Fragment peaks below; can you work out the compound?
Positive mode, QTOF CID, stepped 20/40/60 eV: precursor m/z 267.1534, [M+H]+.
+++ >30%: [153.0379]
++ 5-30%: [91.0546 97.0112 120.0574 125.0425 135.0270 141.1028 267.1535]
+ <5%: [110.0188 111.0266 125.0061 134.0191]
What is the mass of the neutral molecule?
266.1453
Formula, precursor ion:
C14H23N2OS+
List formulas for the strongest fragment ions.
153.0379 C8H9OS+, 141.1028 C7H13N2O+, 135.0270 C8H7S+, 125.0425 C7H9S+
Give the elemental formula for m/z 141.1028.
C7H13N2O+
Single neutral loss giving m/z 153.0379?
C6H14N2
What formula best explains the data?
C14H22N2OS
What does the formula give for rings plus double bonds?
5
Which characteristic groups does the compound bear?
amide, secondary amine, pyrrolidine, thiophene
What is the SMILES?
CNCC1CCN(C(=O)c2sccc2C(C)C)C1
